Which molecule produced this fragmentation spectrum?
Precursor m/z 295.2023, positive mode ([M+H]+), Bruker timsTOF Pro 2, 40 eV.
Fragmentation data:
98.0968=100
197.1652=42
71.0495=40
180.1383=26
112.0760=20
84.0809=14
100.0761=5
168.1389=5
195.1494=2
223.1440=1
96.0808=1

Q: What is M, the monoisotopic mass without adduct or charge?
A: 294.1943
Q: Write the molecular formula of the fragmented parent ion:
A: C16H27N2O3+
Q: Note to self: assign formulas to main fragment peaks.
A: 197.1652 C11H21N2O+; 98.0968 C6H12N+; 71.0495 C4H7O+
Q: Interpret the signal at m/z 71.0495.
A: C4H7O+
Q: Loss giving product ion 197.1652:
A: C5H6O2
Q: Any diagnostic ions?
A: 84.0809 = tetrahydropyridinium (piperidine type)
Q: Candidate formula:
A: C16H26N2O3
Q: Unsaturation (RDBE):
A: 5
Q: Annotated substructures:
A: amide; lactam; piperidine
Q: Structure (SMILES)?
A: O=C1CCCCN1CC1CCN(C(=O)C2CCCO2)CC1
Q: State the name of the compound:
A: 1-{[1-(oxolane-2-carbonyl)piperidin-4-yl]methyl}piperidin-2-one
